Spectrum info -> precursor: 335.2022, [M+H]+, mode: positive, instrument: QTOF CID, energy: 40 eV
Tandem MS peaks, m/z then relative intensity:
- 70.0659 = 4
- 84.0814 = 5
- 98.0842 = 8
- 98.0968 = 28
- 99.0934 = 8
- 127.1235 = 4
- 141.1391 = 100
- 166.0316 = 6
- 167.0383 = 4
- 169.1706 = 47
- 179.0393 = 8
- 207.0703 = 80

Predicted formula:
C16H26N6S
Best-matching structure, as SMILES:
n1(C)ncc2c(SCCCN3CCN(C(C)C)CC3)ncnc21
